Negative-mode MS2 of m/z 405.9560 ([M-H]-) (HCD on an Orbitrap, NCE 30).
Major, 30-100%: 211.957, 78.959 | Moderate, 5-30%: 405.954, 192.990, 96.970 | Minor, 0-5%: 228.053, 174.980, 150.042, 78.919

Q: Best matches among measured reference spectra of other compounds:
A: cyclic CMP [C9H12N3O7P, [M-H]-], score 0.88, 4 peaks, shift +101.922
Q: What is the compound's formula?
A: C10H11BrN5O6P
Q: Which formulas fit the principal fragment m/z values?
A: 211.957 C5H3BrN5-; 192.990 C5H6O6P-; 78.959 O3P-
Q: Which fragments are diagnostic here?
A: 96.970 = dihydrogen phosphate; 78.959 = metaphosphate; 78.919 = bromide
Q: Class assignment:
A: Purine nucleotides / Cyclic purine nucleotides
Q: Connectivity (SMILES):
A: Nc1ncnc2c1nc(Br)n2C1OC2COP(=O)(O)OC2C1O
Q: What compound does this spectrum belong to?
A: 8-Br-cAMP
